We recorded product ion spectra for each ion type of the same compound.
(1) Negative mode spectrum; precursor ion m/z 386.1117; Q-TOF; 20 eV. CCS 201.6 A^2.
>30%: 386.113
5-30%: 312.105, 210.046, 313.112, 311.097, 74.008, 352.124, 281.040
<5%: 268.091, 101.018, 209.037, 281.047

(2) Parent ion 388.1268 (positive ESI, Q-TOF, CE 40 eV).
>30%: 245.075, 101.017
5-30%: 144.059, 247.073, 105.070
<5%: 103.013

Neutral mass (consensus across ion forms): 387.1190 from 386.1117 as [M-H]-, 387.1195 from 388.1268 as [M+H]+
Determine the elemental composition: C18H21N5OS2
Major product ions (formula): from the [M+H]+ precursor, 245.075 C13H13N2OS+, 144.059 C5H10N3S+, 105.070 C8H9+, 101.017 C3H5N2S+
Translate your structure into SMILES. Cc1cccc(Cc2sc(NC(=O)N(C)Cc3nnc(C)s3)nc2C)c1
